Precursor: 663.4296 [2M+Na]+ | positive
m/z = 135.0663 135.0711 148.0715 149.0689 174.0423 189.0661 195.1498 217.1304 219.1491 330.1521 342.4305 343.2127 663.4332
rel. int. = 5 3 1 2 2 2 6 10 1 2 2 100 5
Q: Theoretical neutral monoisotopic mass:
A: 320.2212
Q: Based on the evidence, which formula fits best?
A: C17H28N4O2
Q: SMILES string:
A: Cc1nn(C)c(C)c1OCC(=O)N1CCCC1CN1CCCC1
Q: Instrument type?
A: Bruker timsTOF Pro 2
Q: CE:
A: 20/40/60 eV combined
Q: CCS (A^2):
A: 262.5
